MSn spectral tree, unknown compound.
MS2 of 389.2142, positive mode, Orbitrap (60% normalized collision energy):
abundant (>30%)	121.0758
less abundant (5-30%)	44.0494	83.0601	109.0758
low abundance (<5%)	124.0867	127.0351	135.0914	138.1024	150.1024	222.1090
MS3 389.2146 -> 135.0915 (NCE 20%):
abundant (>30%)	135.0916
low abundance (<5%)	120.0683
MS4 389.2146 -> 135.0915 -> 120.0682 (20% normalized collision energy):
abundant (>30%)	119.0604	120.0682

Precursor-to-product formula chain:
C21H27F2N4O+ -(C13H16F2N2O)-> C8H11N2+ -(CH3)-> C7H8N2+
1. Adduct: [M+H]+
2. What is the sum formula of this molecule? C21H26F2N4O
3. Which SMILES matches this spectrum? C1(C(=O)NC2CN(CCCc3c(F)cccc3F)CC2c2nccn2C)CC1
